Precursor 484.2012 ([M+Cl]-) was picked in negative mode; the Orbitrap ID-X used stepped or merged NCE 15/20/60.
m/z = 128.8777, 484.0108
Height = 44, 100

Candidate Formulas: C18H33ClFN7O3 (+0.1 ppm), C26H31N3O4 (+0.8 ppm), C22H38F2NO2PS (-2.4 ppm), C17H30F3N9S (+4.7 ppm); 60 CHNOPSFCl formulas within 5 ppm
Formula: C26H31N3O4
